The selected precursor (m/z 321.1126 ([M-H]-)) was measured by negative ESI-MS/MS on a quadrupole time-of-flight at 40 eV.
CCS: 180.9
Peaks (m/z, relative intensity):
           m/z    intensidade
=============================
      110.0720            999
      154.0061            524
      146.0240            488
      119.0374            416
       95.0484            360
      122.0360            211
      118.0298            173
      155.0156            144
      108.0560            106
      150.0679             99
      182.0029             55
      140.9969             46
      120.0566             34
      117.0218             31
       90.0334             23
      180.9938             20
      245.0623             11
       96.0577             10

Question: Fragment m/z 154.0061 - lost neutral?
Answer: C8H13N3O
Question: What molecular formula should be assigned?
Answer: C15H19ClN4O2
Question: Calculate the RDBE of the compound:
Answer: 8
Question: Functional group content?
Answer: amide; aniline nitrogen; benzene ring; pyrazole; aryl chloride
Question: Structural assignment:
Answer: CCOc1c(Cl)cccc1NCC(=O)Nc1cc(C)nn1C
Question: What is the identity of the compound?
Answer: 2-[(3-chloro-2-ethoxyphenyl)amino]-N-(1,3-dimethyl-1H-pyrazol-5-yl)acetamide
